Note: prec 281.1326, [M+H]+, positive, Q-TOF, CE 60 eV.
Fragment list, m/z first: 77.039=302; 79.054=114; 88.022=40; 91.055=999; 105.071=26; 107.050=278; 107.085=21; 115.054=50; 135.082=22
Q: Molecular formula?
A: C14H20N2O2S
Q: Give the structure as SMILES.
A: CCOc1ccccc1CN(C)C(=O)C1CSCN1
Q: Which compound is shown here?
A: N-[(2-ethoxyphenyl)methyl]-N-methyl-1,3-thiazolidine-4-carboxamide
